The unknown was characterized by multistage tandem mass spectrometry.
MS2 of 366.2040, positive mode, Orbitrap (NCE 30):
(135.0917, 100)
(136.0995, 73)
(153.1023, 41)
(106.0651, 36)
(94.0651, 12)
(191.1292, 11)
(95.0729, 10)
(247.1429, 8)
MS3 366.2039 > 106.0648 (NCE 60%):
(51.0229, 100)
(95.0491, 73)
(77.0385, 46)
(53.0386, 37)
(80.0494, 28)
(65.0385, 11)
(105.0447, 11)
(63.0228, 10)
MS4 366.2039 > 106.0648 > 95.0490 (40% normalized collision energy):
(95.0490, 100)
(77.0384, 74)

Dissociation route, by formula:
C19H24N7O+ -(C12H16N6O)-> C7H8N+
ADDUCT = [M+H]+
FORMULA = C19H23N7O
SMILES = Cc1nnnn1C(Cc1ccccc1)C(=O)NCc1cccc(N(C)C)n1
